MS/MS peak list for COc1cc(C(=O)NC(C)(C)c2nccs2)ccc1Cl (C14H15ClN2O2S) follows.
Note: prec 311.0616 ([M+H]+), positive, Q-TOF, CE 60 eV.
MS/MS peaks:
77.0393;14
86.0066;23
98.0066;25
111.0001;17
125.9872;20
126.0377;100
141.0108;7
169.0080;5
